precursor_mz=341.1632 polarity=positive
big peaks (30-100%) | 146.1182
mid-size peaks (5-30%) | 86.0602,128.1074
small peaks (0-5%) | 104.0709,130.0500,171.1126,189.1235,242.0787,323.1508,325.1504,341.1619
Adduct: [M+H]+
Candidate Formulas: C14H28O7S (+1.0 ppm), C17H25ClN2O3 (+1.6 ppm), C16H25N2O4P (+2.1 ppm), C9H22FN8O3P (+6.7 ppm); 47 CHNOPSFCl formulas within 10 ppm
Formula: C17H25ClN2O3
Fragments: 146.1182 C7H16NO2+, 128.1074 C7H14NO+, 86.0602 C4H8NO+
Rdbe: 6
Groups: alcohol, urea, benzene ring, morpholine, aryl chloride
Smiles: CCC(NC(=O)N1CCOCC1CC(C)O)c1cccc(Cl)c1
Instrument: Bruker timsTOF Pro 2
Collision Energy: 20 eV
Ccs: 180.0
